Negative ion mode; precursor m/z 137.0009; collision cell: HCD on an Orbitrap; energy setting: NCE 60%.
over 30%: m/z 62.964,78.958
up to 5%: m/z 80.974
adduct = [M-H]-
formula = C3H7O4P
smiles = CC1OC1P(=O)(O)O
name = Fosfomycin
